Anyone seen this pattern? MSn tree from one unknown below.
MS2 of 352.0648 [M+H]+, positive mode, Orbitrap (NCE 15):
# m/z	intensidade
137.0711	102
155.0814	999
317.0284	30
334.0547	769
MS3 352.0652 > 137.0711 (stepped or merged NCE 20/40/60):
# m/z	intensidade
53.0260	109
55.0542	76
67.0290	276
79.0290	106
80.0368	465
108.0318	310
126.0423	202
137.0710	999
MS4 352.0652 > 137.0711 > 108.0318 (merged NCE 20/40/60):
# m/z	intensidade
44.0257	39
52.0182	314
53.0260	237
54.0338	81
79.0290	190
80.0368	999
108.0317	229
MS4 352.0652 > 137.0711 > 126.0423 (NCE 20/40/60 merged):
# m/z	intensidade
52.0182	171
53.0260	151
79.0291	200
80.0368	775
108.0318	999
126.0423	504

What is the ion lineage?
C15H19BrN3O2+ -(C8H10BrNO)-> C7H9N2O+ -(C2H5)-> C5H4N2O+
{"formula": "C15H18BrN3O2", "smiles": "CCCc1cc(C(=O)NCC(O)c2cccc(Br)c2)n[nH]1"}
